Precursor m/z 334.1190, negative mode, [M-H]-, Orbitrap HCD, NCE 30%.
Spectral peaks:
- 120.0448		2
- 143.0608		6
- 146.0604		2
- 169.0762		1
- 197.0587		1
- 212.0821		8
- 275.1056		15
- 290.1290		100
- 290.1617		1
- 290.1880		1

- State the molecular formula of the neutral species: C19H17N3O3
- Molecular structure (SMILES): CC(NC(=O)c1ccccc1C(=O)O)c1ccc(-n2ccnc2)cc1
- Best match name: N-[1-(4-Imidazol-1-yl-phenyl)-ethyl]-phthalamic acid
